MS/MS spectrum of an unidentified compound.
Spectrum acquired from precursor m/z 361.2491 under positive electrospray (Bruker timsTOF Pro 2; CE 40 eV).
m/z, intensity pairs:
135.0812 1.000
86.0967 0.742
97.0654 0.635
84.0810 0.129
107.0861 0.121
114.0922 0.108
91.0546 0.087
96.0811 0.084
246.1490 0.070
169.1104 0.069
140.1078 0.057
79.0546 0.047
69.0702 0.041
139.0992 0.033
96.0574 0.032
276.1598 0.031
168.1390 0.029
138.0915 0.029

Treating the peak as [M+H]+ leaves a neutral of 361.2491 - 1.0073 = 360.2418 Da.
Of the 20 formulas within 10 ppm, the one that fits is C21H32N2O3 (+1.5 ppm, RDBE 7).
Assigned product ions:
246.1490 C15H20NO2+, loss of C6H13NO
135.0812 C9H11O+, loss of C12H22N2O2
114.0922 C6H12NO+, loss of C15H21NO2
107.0861 C8H11+, loss of C13H22N2O3
97.0654 C6H9O+, loss of C15H24N2O2
96.0811 C6H10N+, loss of C15H23NO3
91.0546 C7H7+, loss of C14H26N2O3
86.0967 C5H12N+, loss of C16H21NO3
84.0810 C5H10N+, loss of C16H23NO3; tetrahydropyridinium (piperidine type)
Interpreted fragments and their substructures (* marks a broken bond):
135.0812 *C(C)Oc1ccc(C)cc1
114.0922 *NCC1(*)CCOCC1
97.0654 *CC1(*)CCOCC1
91.0546 *c1ccc(C)cc1
Output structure Cc1ccc(OC(C)C(=O)NCC2(N3CCCCC3)CCOCC2)cc1, formula C21H32N2O3.
